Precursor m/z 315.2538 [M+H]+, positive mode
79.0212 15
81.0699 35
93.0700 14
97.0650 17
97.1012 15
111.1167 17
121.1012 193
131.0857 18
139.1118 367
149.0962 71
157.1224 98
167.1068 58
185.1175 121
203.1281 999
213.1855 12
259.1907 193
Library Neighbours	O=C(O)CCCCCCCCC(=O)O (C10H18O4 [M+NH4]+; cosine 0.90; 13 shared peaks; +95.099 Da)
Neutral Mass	314.2457
Candidate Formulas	C9H28F2N10 (-0.4 ppm), C19H30N4 (-1.7 ppm), C18H34O4 (+2.6 ppm)
Formula	C18H34O4
Neutral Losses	C4H8 (butene) to 259.1907
Groups	ester, long alkyl chain
Name	Dibutyl sebacate
Smiles	CCCCOC(=O)CCCCCCCCC(=O)OCCCC
Instrument	Orbitrap ID-X
Collision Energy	NCE 20
